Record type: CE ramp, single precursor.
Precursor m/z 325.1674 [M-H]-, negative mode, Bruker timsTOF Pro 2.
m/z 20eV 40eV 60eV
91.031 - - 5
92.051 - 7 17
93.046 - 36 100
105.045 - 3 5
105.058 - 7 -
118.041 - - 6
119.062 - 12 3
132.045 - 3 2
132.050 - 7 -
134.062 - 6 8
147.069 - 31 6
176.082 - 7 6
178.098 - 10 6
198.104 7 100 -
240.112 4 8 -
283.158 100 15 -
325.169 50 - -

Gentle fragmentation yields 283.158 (C16H19N4O-) as the main ion, while stronger fragmentation makes 93.046 (C5H5N2-) the main ion.
{"fragments": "283.158 C16H19N4O-, 198.104 C12H12N3-, 178.098 C9H12N3O-, 119.062 C7H7N2-, 93.046 C5H5N2-, 92.051 C6H6N-", "formula": "C18H22N4O2", "smiles": "CCCNC(=O)c1ccc(NCc2cccc(NC(C)=O)c2)nc1"}
